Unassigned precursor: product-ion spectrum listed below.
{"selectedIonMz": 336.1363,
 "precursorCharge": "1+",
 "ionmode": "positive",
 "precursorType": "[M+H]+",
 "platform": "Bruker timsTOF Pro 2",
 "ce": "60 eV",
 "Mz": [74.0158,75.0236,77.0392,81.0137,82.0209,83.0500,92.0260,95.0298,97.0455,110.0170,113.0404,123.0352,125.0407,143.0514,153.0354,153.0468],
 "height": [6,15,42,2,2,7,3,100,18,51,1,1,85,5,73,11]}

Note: [M+H]+ assumed; M = 336.1363 - 1.0073 = 335.1290 Da.
Formula: C16H18FN3O4, +2.7 ppm, RDBE 9 (one of 60 candidates at 10 ppm).
Explaining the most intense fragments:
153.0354 C8H6FO2+, loss of C8H13N3O2
125.0407 C7H6FO+, loss of C9H13N3O3
97.0455 C6H6F+, loss of C10H13N3O4
95.0298 C6H4F+, loss of C10H15N3O4
83.0500 C5H7O+, loss of C11H12FN3O3
Match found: C16H18FN3O4 / n1c(C)noc1C1OCCC1CNC(=O)c1ccc(F)c(OC)c1
Isomers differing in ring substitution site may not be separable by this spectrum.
